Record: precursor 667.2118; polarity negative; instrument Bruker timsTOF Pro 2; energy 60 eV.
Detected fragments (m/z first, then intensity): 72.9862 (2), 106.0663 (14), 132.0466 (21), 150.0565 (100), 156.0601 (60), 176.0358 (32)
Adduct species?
[2M-H]-
What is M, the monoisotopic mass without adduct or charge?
334.1100
Molecular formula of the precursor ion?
C30H35N8O6S2-
Exercise: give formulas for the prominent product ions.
156.0601 C6H10N3S-; 132.0466 C8H6NO-; 106.0663 C7H8N-
What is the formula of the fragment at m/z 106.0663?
C7H8N-
Predicted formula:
C15H18N4O3S
double_bond_equivalents:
9
Moieties:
carboxylic acid, urea, benzene ring
Give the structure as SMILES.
CC(C)(C)c1nnc(NC(=O)NCc2cccc(C(=O)O)c2)s1
